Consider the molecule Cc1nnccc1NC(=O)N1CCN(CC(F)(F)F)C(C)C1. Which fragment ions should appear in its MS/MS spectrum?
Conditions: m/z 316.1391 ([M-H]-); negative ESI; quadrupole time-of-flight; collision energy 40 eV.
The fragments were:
peaks = [(134.0359, 100.0), (316.1409, 62.0), (108.0571, 56.0), (296.1330, 8.6), (86.0415, 7.8), (68.9960, 6.1), (121.0761, 5.5), (141.0828, 5.0)]
CCS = 171.8
